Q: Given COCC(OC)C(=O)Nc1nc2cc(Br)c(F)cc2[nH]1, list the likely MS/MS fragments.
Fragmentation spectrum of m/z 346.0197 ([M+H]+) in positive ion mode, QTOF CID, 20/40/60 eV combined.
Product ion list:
89.0605 3 C4H9O2+
121.0327 6
122.0293 5
149.0396 13
151.0548 7
175.0547 34
177.0339 48
227.9575 3 C7H4BrFN3+
229.9730 13 C7H6BrFN3+
253.9733 28 C9H6BrFN3+
255.9522 100 C8H4BrFN3O+
285.9990 37 C10H10BrFN3O+
313.9941 10 C11H10BrFN3O2+
346.0203 57 C12H14BrFN3O3+
Collision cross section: 171.3
